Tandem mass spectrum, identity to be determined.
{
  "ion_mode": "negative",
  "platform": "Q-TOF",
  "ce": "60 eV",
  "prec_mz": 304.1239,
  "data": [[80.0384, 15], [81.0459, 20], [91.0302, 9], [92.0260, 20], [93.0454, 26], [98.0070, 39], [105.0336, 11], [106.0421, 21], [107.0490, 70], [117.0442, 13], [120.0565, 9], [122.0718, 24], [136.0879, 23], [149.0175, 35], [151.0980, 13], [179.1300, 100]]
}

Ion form [M-H]-; neutral M computed as 304.1239 + 1.0073 = 305.1312.
With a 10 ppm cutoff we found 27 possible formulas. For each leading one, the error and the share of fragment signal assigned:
C14H19N5OS +0.5 ppm, 100%
C11H20FN5O2S -3.3 ppm, 100%
C12H24N3O2PS -4.9 ppm, 100%
C13H24ClN3OS -5.5 ppm, 97%
Rather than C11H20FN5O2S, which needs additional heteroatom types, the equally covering C14H19N5OS is selected (+0.5 ppm, RDBE 8).
With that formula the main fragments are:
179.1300 C9H15N4-, loss of C5H3NOS
149.0175 C7H5N2S-, loss of C7H13N3O
136.0879 C7H10N3-, loss of C7H8N2OS
122.0718 C6H8N3-, loss of C8H10N2OS
106.0421 C5H4N3-, loss of C9H14N2OS
98.0070 C4H4NS-, loss of C10H14N4O
93.0454 C5H5N2-, loss of C9H13N3OS
92.0260 C4H2N3-, loss of C10H16N2OS
81.0459 C4H5N2-, loss of C10H13N3OS
Fragment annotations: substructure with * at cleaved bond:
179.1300 *N1CCN(CC)C(c2ncc[nH]2)C1
122.0718 *C(c1ncc[nH]1)N(*)CC
98.0070 *c1csnc1C
93.0454 *CC(*)c1ncc[nH]1
Result: 1-ethyl-2-(1H-imidazol-2-yl)-4-(3-methyl-1,2-thiazole-4-carbonyl)piperazine | C14H19N5OS | CCN1CCN(C(=O)c2csnc2C)CC1c1ncc[nH]1
